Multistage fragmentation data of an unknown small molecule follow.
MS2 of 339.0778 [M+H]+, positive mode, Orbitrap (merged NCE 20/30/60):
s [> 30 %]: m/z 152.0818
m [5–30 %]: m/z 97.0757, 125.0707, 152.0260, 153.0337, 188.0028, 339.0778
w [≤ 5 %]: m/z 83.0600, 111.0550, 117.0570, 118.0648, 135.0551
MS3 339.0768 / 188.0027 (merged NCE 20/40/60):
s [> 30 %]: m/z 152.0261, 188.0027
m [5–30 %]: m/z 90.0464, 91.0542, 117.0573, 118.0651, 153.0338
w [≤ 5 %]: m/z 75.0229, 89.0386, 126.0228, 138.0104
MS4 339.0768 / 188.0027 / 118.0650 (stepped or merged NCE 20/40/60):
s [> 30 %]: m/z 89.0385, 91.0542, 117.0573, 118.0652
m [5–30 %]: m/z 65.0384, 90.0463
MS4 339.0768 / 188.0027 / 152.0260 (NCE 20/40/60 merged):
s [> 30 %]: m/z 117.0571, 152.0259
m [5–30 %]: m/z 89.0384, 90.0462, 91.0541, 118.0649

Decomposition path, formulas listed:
C15H17Cl2N4O+, minus C7H9N3O gives C8H8Cl2N+, minus Cl2 gives C8H8N+
C15H17Cl2N4O+, minus C7H9N3O gives C8H8Cl2N+, minus ClH gives C8H7ClN+
Formula: C15H16Cl2N4O
Smiles: n1ccn(C)c(=O)c1N1CCN(c2cccc(Cl)c2Cl)CC1
